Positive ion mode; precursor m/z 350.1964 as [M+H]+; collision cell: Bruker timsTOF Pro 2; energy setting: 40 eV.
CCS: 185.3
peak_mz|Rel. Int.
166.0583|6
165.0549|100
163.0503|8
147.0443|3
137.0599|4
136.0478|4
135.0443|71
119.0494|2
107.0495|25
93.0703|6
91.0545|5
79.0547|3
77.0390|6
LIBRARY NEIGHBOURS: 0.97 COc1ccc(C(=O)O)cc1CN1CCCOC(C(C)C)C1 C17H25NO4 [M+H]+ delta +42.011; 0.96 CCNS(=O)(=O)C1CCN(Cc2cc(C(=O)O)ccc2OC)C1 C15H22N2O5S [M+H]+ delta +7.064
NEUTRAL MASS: 349.1889
FORMULA: C19H27NO5
FRAGMENTS: 165.0549 C9H9O3+, 135.0443 C8H7O2+, 107.0495 C7H7O+, 93.0703 C7H9+, 77.0390 C6H5+
DIAGNOSTIC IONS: 135.0443 = methylenedioxybenzyl or methoxybenzoyl, 91.0545 = benzyl/tropylium, 77.0390 = phenyl
SMILES: COc1ccc(C(=O)O)cc1CN1CCOCC1CC1CCOCC1
